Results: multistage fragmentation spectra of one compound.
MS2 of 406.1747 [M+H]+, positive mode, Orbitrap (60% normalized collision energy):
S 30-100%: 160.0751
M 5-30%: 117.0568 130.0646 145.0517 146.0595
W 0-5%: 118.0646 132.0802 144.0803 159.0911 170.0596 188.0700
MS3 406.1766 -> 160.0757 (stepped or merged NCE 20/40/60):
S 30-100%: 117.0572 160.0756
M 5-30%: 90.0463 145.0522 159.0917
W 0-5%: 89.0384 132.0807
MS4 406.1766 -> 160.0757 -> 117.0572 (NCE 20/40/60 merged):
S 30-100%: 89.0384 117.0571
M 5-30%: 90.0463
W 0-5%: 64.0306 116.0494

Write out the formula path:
C23H24N3O4+ -(C13H14N2O3)-> C10H10NO+ -(C2H3O)-> C8H7N+
What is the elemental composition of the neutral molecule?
C23H23N3O4
Molecular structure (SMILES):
COc1ccc2c(ccn2CCC(=O)NC(Cc2c[nH]c3ccccc23)C(=O)O)c1
